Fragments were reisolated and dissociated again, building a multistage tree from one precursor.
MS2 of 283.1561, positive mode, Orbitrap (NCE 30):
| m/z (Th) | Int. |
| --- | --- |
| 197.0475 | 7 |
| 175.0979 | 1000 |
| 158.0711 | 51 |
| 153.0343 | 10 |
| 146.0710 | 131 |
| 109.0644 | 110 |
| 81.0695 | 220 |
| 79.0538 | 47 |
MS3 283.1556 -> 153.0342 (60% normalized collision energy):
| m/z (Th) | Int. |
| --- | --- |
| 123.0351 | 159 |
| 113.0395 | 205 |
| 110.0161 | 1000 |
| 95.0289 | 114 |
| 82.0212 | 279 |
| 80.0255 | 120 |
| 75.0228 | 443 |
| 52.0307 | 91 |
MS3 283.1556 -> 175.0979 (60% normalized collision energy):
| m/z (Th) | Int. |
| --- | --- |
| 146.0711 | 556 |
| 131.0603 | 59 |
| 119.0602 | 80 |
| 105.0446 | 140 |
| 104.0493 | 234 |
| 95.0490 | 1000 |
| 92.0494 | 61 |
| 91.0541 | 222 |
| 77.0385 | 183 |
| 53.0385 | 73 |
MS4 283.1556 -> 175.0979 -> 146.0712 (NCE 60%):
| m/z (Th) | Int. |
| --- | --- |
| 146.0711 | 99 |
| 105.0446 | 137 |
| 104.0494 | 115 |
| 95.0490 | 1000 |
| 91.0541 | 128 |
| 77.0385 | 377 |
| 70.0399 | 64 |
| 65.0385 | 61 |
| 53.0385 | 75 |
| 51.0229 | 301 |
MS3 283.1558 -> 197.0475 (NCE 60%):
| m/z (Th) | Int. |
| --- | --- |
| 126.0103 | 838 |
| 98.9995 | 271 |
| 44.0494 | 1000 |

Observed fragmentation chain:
C16H19N4O+ -(C7H8O)-> C9H11N4+ -(CH3N)-> C8H8N3+
Which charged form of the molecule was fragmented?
[M+H]+
Anyone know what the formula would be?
C16H18N4O
Give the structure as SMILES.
O=C(NCc1nncn1-c1ccccc1)C1CC12CCC2
